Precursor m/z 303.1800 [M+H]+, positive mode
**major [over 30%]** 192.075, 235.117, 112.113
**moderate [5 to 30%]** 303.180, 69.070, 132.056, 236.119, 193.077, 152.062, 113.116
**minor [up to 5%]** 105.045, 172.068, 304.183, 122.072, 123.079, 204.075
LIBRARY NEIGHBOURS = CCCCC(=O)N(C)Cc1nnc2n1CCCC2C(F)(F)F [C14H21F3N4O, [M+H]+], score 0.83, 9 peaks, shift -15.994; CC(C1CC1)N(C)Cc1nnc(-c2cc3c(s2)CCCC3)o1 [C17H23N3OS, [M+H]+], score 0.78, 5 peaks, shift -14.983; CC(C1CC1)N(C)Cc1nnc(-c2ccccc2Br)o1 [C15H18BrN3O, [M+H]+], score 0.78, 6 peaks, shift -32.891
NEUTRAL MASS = 302.1718
FORMULA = C14H21F3N4
FRAGMENTS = 235.117 C9H14F3N4+; 192.075 C7H9F3N3+; 132.056 C7H6N3+; 112.113 C7H14N+; 69.070 C5H9+
SMILES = CC(C)=CCN(C)Cc1nnc2n1CCCC2C(F)(F)F
INSTRUMENT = Bruker timsTOF Pro 2
COLLISION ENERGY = stepped 20/40/60 eV
CCS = 166.9
